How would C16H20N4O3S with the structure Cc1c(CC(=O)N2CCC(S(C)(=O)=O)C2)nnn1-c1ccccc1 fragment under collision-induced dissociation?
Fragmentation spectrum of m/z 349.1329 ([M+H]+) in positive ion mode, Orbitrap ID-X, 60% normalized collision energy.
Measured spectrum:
1) 41.038 (I=7) <C3H5+>
2) 62.990 (I=11) <CH3OS+>
3) 68.049 (I=5) <C4H6N+>
4) 69.033 (I=11) <C4H5O+>
5) 70.041 (I=4)
6) 70.065 (I=7) <C4H8N+>
7) 71.049 (I=5)
8) 78.984 (I=6) <CH3O2S+>
9) 81.000 (I=17) <CH5O2S+>
10) 96.044 (I=8) <C5H6NO+>
11) 117.069 (I=4)
12) 130.065 (I=5)
13) 133.031 (I=4) <C5H9O2S+>
14) 143.073 (I=10)
15) 144.080 (I=100)
16) 150.058 (I=5) <C5H12NO2S+>
